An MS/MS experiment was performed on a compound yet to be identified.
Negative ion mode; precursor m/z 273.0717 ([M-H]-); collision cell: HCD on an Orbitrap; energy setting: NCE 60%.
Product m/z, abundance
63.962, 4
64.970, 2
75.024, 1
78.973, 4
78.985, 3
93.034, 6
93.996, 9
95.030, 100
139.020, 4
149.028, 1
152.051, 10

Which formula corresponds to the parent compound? C11H15FN2O3S. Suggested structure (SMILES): CN(CCNS(C)(=O)=O)C(=O)c1ccc(F)cc1.
